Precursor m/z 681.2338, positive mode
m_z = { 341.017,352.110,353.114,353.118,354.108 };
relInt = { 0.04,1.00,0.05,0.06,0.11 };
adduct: [2M+Na]+
neutral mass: 329.1209
formula: C14H20FN3O3S
fragments: 352.110 C14H20FN3NaO3S+
instrument: Bruker timsTOF Pro 2
collision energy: 40 eV
